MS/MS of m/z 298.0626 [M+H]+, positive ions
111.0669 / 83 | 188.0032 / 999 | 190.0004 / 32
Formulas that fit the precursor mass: C9H13ClF5NO2 (-0.6 ppm), C12H13Cl2N5 (+1.8 ppm), C15H11N3O2S (-6.3 ppm), C8H13F2N5OS2 (+8.0 ppm), C13H7F4N3O (+9.4 ppm); 55 CHNOPSFCl formulas within 10 ppm
So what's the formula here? C12H13Cl2N5
Which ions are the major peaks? 188.0032 C8H8Cl2N+; 111.0669 C4H7N4+
Proposed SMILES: Cc1cc(Cl)c(NCc2nnnn2C2CC2)cc1Cl
Instrument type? Bruker timsTOF Pro 2
Which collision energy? 20 eV
Collision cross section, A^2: 227.9
